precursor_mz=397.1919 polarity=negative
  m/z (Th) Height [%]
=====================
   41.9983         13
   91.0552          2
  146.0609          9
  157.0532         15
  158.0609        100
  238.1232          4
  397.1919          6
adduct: [M-H]-
formula: C26H26N2O2
precursor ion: C26H25N2O2-
diagnostic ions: 41.9983 = cyanate
groups: amide, lactam, benzene ring
smiles: CC(NC(=O)C(Cc1ccccc1)Cc1ccccc1)c1ccc2c(c1)CC(=O)N2
instrument: Orbitrap ID-X, MSn scans merged into one pseudo-MS2
collision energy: NCE 20/30/40/60 merged
